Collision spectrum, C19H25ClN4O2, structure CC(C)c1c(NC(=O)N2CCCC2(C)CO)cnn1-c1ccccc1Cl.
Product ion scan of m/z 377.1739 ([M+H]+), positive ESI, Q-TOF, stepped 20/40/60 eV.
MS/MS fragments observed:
mass         Abundance
=========================
99.0809      2
116.1078     14
138.0110     3
158.0481     2
169.0768     4
184.0966     2
185.0604     3
219.0674     3
220.0287     20
262.0748     100
377.1737     38
CCS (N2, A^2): 190.1
